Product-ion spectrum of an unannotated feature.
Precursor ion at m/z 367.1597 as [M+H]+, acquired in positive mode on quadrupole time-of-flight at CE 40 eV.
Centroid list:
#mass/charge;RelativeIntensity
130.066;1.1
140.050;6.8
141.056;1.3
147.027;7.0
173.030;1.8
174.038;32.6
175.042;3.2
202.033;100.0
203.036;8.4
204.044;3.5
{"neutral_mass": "366.1514", "precursor_ion": "C20H23N4OS+", "fragments": "202.033 C11H8NOS+; 174.038 C10H8NS+", "formula": "C20H22N4OS", "rdbe": "12", "groups": "amide; pyridine; piperidine; thiophene; pyrazole", "smiles": "Cc1nc(-c2ccsc2)ccc1C(=O)N1CCC(Cn2cccn2)CC1"}
